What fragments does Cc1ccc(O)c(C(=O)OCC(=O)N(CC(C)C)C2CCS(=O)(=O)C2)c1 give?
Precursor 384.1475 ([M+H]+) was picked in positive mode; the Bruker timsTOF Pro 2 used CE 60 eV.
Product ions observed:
Dominant (>30%): 107.0495 [C7H7O+] 135.0444 [C8H7O2+]
Intermediate (5-30%): 77.0391 [C6H5+] 79.0546 [C6H7+]
